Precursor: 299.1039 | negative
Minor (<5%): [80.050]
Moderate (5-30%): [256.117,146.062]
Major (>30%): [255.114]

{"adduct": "[M-H]-", "candidate_formulas": "C16H16N2O4 (+0.6 ppm), C9H16N8O2S (-1.7 ppm), C9H22ClN4O3P (-2.1 ppm), C11H22F2N2OS2 (-9.9 ppm); 43 CHNOPSFCl formulas within 10 ppm", "formula": "C16H16N2O4", "rdbe": "10", "name": "2-(2,3-dihydro-1-benzofuran-5-yl)-2-[(1-methyl-1H-pyrrol-2-yl)formamido]acetic acid", "smiles": "C(NC(=O)c1cccn1C)(C(=O)O)c1ccc2c(c1)CCO2", "instrument": "Bruker timsTOF Pro 2", "collision_energy": "20 eV", "ccs": "263.5"}
